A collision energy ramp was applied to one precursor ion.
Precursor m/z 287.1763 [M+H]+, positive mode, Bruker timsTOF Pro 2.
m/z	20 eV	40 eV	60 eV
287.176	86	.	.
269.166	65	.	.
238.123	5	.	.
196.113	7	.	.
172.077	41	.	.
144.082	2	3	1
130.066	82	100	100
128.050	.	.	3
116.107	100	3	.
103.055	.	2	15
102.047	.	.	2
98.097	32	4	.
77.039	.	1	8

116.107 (C6H14NO+) dominates at low energy and 130.066 (C9H8N+) at high energy.
1. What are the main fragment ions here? 269.166 C17H21N2O+, 172.077 C11H10NO+, 130.066 C9H8N+, 116.107 C6H14NO+, 98.097 C6H12N+
2. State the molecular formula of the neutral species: C17H22N2O2
3. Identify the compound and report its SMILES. c1cc(CCC(=O)N(C)CC2CC(O)C2)cc2cc[nH]c12
